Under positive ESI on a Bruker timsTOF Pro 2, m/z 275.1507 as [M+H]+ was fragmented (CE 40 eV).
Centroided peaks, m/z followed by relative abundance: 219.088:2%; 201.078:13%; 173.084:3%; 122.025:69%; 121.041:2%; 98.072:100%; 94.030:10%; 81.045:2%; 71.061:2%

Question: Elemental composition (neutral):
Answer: C14H18N4O2
Question: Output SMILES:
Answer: Cc1cnc(NC(=O)c2ccc(OC(C)(C)C)nc2)[nH]1
Question: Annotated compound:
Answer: 6-(tert-butoxy)-N-(5-methyl-1H-imidazol-2-yl)pyridine-3-carboxamide
